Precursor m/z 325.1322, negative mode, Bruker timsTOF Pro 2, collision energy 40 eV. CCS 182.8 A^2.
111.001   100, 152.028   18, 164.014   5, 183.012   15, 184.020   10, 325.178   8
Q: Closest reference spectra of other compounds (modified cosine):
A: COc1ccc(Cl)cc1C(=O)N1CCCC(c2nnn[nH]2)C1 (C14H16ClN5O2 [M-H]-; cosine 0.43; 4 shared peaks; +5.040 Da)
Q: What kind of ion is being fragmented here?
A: [M-H]-
Q: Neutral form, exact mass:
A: 326.1397
Q: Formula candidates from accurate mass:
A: C16H23ClN2O3 (-0.7 ppm), C12H24FN2O5P (-3.7 ppm), C12H27ClN4S2 (+8.9 ppm), C11H23FN4O4S (-9.0 ppm), C16H23ClF4 (-9.1 ppm); 44 CHNOPSFCl formulas within 10 ppm
Q: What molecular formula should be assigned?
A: C16H23ClN2O3
Q: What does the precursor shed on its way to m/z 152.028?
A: C8H15NO3
Q: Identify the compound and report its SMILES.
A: COCC(NC(=O)NCC1CCOCC1)c1ccc(Cl)cc1
Q: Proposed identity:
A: 1-[1-(4-chlorophenyl)-2-methoxyethyl]-3-[(oxan-4-yl)methyl]urea
